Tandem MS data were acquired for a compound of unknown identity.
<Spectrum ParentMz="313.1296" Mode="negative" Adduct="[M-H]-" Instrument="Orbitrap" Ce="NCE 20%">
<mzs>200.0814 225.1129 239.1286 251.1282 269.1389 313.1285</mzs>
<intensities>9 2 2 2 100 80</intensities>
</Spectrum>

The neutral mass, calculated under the [M-H]- assumption, is 313.1296 + 1.0073 = 314.1369 Da.
Formula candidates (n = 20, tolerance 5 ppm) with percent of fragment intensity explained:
C10H19N8O2P +0.1 ppm, 99%
C12H22F3N2O2P -0.7 ppm, 96%
C16H18N4O3 -3.2 ppm, 100%
C8H20ClFN8O2 -4.1 ppm, 96%
Second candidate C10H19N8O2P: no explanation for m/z 251.1282. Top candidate C16H18N4O3: C15H15N4-.
Top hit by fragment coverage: C16H18N4O3 [-3.2 ppm, RDBE 10]
MS2 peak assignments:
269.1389 C15H17N4O-, loss of carbon dioxide (CO2)
200.0814 C11H10N3O-, loss of C5H7NO2
Here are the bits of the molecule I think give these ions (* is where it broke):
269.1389 *c1ccccc1Nc1cc(C)nc(N2CCOCC2)n1
ID: Cc1cc(Nc2ccccc2C(=O)O)nc(N2CCOCC2)n1  FORMULA: C16H18N4O3
